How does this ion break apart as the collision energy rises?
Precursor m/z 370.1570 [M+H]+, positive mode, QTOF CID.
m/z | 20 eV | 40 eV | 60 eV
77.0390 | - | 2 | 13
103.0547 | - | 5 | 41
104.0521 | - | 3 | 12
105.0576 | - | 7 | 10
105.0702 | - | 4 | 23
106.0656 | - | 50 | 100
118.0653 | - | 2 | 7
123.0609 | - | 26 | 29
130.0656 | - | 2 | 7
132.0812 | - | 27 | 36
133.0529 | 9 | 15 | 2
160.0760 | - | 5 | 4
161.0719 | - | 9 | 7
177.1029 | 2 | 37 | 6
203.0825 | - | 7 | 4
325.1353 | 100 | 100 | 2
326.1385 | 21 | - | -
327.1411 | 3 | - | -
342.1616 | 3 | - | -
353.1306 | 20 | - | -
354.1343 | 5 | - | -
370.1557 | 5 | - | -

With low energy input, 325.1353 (C19H18FN2O2+) is the prominent product ion; with high energy input, 106.0656 (C7H8N+) is.
fragments	353.1306 C20H18FN2O3+, 325.1353 C19H18FN2O2+, 132.0812 C9H10N+, 123.0609 C8H8F+, 106.0656 C7H8N+, 105.0702 C8H9+, 103.0547 C8H7+, 77.0390 C6H5+
formula	C20H20FN3O3
smiles	NC(=O)Cc1ccc(NC2CC(=O)N(CCc3ccccc3F)C2=O)cc1
